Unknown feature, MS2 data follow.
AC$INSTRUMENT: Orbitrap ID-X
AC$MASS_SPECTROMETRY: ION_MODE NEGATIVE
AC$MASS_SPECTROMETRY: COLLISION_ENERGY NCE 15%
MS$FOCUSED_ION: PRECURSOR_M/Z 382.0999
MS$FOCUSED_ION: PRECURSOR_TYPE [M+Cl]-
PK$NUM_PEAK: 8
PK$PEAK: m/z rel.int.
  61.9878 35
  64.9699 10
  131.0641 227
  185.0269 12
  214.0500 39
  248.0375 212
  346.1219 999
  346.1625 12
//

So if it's [M+Cl]-, the molecule itself is 382.0999 - 34.9694 = 347.1305 Da.
Of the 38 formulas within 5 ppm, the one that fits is C17H21N3O3S (+0.4 ppm, RDBE 9).
Identify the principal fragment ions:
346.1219 C17H20N3O3S-, loss of hydrogen chloride (ClH)
248.0375 C12H10NO3S-, loss of C5H11ClN2
214.0500 C12H8NO3-, loss of C5H13ClN2S
Q: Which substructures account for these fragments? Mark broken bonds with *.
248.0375 *SC(CC(=O)Nc1ccc(C(C)=O)cc1)C(*)=O
214.0500 *C(=O)C(*)CC(=O)Nc1ccc(C(C)=O)cc1
Formula C17H21N3O3S - structure CCN=C1SC(CC(=O)Nc2ccc(C(C)=O)cc2)C(=O)N1CC.
